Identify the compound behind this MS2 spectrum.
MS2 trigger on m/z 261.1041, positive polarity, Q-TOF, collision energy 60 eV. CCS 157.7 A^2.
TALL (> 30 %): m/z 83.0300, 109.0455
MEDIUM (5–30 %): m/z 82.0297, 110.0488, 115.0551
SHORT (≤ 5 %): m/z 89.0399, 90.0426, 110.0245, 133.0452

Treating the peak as [M+H]+ leaves a neutral of 261.1041 - 1.0073 = 260.0968 Da.
Taking C14H13FN2O2 from the 22 candidates at 10 ppm (+2.8 ppm error, RDBE 9).
Fragment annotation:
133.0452 C9H6F+, loss of C5H8N2O2
110.0245 C5H4NO2+, loss of C9H10FN
109.0455 C7H6F+, loss of C7H8N2O2; fluorobenzyl
Output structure Cc1cc(C(=O)N2CC(c3ccccc3F)C2)on1, formula C14H13FN2O2.
